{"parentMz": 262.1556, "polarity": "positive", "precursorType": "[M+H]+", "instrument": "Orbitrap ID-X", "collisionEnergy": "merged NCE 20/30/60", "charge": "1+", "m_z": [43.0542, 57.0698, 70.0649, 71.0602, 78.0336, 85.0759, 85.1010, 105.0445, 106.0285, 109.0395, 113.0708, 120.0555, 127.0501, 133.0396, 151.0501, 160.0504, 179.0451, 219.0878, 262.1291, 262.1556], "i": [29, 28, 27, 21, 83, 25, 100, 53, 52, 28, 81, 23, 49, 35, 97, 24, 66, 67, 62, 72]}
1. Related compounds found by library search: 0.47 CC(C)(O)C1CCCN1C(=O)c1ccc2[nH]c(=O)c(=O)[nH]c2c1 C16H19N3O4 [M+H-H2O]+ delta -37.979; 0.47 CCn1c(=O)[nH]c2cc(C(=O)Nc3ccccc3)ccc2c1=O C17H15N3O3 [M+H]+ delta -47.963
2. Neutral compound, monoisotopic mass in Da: 261.1477
3. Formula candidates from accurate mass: C7H19N9S (-0.3 ppm), C11H20FN3O3 (-2.1 ppm), C14H19N3O2 (+2.3 ppm), C12H24NO3P (-4.0 ppm), C13H24ClNO2 (-4.7 ppm)
4. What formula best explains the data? C14H19N3O2
5. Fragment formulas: 151.0501 C7H7N2O2+, 133.0396 C7H5N2O+, 106.0285 C6H4NO+, 105.0445 C6H5N2+, 85.1010 C6H13+, 78.0336 C5H4N+, 57.0698 C4H9+, 43.0542 C3H7+
6. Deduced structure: Cc1cc(C#N)c(=O)[nH]c1C(=O)NCCCC(C)C
